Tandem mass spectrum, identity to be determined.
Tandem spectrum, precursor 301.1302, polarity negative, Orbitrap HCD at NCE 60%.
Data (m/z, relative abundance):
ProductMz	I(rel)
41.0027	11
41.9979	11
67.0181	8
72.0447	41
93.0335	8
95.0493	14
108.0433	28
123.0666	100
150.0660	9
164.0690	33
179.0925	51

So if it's [M-H]-, the molecule itself is 301.1302 + 1.0073 = 302.1375 Da.
Filtering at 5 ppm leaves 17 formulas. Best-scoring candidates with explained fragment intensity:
C15H18N4O3 -1.4 ppm, 100%
C10H19ClN8O +1.5 ppm, 100%
C9H19N8O2P +2.0 ppm, 100%
Candidate C15H18N4O3 preferred (-1.4 ppm, RDBE 9); candidates such as C10H19ClN8O achieve the same coverage only with more heteroatom kinds.
Product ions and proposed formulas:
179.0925 C8H11N4O-, loss of C7H6O2
164.0690 C7H8N4O-, loss of C8H9O2
123.0666 C5H7N4-, loss of C10H10O3
108.0433 C4H4N4-, loss of C11H13O3
95.0493 C6H7O-, loss of C9H10N4O2
72.0447 C3H6NO-, loss of C12H11N3O2
41.0027 C2HO-, loss of C13H16N4O2
Match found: C15H18N4O3 / Cc1cc(C(=O)Nc2nn(C)c3c2CC(C)C(=O)N3)c(C)o1
